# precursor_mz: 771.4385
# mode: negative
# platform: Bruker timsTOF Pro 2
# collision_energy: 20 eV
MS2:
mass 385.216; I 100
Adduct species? [2M-H]-
What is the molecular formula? C20H27FN6O
